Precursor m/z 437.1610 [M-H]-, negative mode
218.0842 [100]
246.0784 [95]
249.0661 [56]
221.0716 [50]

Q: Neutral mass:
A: 438.1692
Q: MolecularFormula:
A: C26H22N4O3
Q: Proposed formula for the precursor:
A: C26H21N4O3-
Q: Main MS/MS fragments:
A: 246.0784 C16H10N2O-; 221.0716 C14H9N2O-
Q: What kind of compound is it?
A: Pyrroles / Substituted pyrroles
Q: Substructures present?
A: carboxylic acid; benzene ring; pyridine
Q: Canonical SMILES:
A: Cc1noc(C)c1-c1cnc2c(-c3ccc(C(=O)O)cc3)cn(C(C)c3ccccn3)c2c1
Q: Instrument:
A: Orbitrap ID-X
Q: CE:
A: 60% (normalized)
